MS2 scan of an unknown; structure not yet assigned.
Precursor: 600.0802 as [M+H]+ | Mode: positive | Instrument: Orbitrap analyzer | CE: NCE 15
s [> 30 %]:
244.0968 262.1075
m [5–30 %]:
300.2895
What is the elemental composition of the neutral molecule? C27H26BrN3O6S
So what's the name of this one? STAT3-IN-3
What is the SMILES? CCN(CC)c1ccc2cc(C(=O)N3CCN(C(=O)C4=Cc5c(Br)cccc5S4(=O)=O)CC3)c(=O)oc2c1
